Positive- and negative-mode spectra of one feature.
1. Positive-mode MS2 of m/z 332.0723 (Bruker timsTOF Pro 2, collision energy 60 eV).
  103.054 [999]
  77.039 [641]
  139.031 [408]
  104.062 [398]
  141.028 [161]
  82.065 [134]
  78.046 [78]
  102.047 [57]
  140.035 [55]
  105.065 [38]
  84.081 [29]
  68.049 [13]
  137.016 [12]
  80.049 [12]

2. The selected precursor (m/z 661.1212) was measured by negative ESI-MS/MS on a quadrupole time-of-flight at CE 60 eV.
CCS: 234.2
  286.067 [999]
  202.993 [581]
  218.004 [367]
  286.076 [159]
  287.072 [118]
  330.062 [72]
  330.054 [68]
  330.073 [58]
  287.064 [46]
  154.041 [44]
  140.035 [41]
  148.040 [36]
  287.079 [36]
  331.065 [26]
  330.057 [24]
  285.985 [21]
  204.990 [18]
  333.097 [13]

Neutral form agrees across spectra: 331.0650 from 332.0723 as [M+H]+, 331.0642 from 661.1212 as [2M-H]-.
1. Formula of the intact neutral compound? C14H18ClNO4S
2. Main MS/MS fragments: from the [M+H]+ precursor, 139.031 C8H8Cl+, 103.054 C8H7+, 82.065 C5H8N+, 78.046 C6H6+, 77.039 C6H5+
3. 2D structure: c1c(C)c(Cl)cc(C)c1S(=O)(=O)N1CCC(C(=O)O)CC1
